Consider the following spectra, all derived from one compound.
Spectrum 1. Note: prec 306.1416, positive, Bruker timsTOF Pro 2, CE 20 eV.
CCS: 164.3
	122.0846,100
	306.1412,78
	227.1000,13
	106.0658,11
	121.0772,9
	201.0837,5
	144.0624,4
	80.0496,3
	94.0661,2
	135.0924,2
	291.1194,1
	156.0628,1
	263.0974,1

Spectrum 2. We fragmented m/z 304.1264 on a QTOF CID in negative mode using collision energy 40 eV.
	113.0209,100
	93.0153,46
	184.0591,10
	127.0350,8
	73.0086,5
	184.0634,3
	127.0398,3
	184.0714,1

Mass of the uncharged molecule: 305.1343 from 306.1416 as [M+H]+, 305.1337 from 304.1264 as [M-H]-.
1. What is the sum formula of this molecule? C16H17F2N3O
2. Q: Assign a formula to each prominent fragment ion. from the [M+H]+ precursor, 227.1000 C11H13F2N2O+; 201.0837 C9H11F2N2O+; 144.0624 C7H8F2N+; 80.0496 C5H6N+
3. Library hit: N-[(3,5-difluorophenyl)methyl]-2-{[1-(pyridin-4-yl)ethyl]amino}acetamide
4. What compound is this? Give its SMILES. C(NC(C)c1ccncc1)C(=O)NCc1cc(F)cc(F)c1
